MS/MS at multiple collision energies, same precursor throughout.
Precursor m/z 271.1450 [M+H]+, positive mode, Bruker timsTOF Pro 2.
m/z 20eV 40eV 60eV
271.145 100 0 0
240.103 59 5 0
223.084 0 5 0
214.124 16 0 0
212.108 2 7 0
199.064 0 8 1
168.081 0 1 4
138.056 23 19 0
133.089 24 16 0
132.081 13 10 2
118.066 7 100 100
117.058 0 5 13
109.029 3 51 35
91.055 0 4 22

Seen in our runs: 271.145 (C16H19N2O2+) tops the low-energy scan, 118.066 (C8H8N+) tops the high-energy scan.
Fragments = 240.103 C15H14NO2+, 214.124 C14H16NO+, 138.056 C7H8NO2+, 133.089 C9H11N+, 132.081 C9H10N+, 118.066 C8H8N+, 117.058 C8H7N+, 109.029 C6H5O2+
Formula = C16H18N2O2
Smiles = CNC(=O)c1occc1CN1c2ccccc2CC1C
Name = N-methyl-3-[(2-methyl-2,3-dihydro-1H-indol-1-yl)methyl]furan-2-carboxamide
